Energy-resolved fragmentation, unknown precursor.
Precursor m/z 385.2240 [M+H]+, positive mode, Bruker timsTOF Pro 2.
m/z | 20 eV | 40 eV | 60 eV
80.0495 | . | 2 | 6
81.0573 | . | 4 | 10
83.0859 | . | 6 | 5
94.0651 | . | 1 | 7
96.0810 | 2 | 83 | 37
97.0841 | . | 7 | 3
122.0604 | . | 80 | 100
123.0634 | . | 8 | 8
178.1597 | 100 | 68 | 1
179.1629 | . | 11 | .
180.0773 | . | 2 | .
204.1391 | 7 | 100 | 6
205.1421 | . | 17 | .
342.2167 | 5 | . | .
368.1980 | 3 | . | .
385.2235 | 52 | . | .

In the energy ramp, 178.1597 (C12H20N+) starts as the base peak and 122.0604 (C7H8NO+) ends as it.
FORMULA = C21H28N4O3
SMILES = c1cc(OC)c(NC(N)=O)cc1NC(=O)c1cc(C)n(C2CCCCC2)c1C
